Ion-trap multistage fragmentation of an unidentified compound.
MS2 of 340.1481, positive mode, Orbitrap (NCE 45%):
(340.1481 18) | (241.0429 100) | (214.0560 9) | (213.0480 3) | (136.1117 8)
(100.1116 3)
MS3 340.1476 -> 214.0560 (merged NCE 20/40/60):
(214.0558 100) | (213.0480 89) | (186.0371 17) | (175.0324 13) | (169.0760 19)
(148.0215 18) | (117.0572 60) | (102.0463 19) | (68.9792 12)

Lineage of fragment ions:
C19H22N3OS+ -(C7H12NO)-> C12H10N2S+
Adduct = [M+H]+
Formula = C19H21N3OS
Smiles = CC1CCN(C(=O)Cc2csc3nc(-c4ccccc4)cn23)CC1
